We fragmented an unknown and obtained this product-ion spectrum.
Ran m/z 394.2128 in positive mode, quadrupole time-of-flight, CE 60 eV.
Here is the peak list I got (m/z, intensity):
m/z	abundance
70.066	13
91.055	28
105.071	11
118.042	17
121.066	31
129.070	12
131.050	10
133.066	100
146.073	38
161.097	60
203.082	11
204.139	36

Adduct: [M+H]+. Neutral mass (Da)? 393.2052. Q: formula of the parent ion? C23H28N3O3+. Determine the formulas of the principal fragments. 204.139 C13H18NO+; 161.097 C11H13O+; 146.073 C8H8N3+; 133.066 C9H9O+; 121.066 C8H9O+. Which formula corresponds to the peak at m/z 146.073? C8H8N3+. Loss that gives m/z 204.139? C10H10N2O2. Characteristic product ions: 91.055 = benzyl/tropylium. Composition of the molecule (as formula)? C23H27N3O3. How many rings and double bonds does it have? 12. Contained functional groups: carboxylic acid; methoxy; tertiary amine; benzene ring; piperidine; imidazole. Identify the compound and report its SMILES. CCn1c(CN2CCC(c3cccc(OC)c3)CC2)nc2cc(C(=O)O)ccc21.
